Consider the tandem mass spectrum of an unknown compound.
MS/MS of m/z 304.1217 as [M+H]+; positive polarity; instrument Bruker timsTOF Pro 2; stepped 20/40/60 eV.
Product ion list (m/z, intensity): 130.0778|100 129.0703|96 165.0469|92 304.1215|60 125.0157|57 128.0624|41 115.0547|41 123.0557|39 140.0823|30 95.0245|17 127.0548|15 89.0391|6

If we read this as [M+H]+, the neutral should be 304.1217 - 1.0073 = 303.1144 Da.
Formula: C16H18ClN3O, +1.9 ppm, RDBE 9 (one of 38 candidates at 10 ppm).
Subformula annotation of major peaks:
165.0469 C10H10Cl+, loss of C6H9N3O
130.0778 C10H10+, loss of C6H9ClN3O
129.0703 C10H9+, loss of C6H10ClN3O
128.0624 C10H8+, loss of C6H11ClN3O
125.0157 C7H6Cl+, loss of C9H13N3O; chlorobenzyl
123.0557 C6H7N2O+, loss of C10H12ClN
115.0547 C9H7+, loss of C7H12ClN3O
Product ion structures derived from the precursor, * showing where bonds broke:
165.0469 *C1CC(c2ccccc2Cl)C1
130.0778 *c1ccccc1C1CC(*)C1
129.0703 *c1ccccc1C1CC(*)C1
128.0624 *c1ccccc1C1CC(*)C1
Name: 1-ethyl-N-[(1r,3r)-3-(2-chlorophenyl)cyclobutyl]-1H-pyrazole-4-carboxamide; Formula: C16H18ClN3O; SMILES: CCn1cc(C(=O)NC2CC(c3ccccc3Cl)C2)cn1
